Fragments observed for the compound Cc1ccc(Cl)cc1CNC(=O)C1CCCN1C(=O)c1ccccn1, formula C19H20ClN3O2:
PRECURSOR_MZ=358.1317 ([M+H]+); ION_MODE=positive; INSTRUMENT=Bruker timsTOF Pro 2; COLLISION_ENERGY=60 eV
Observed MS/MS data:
strong (>30%): 78.0344 [C5H4N+]
medium (5-30%): 106.0292 [C6H4NO+] 139.0319 [C8H8Cl+] 175.0868 [C10H11N2O+]
